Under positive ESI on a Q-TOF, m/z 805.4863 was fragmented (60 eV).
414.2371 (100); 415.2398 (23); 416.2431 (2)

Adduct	[2M+Na]+
Formula	C21H33N3O4
Precursor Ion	C42H66N6NaO8+
Fragments	414.2371 C21H33N3NaO4+
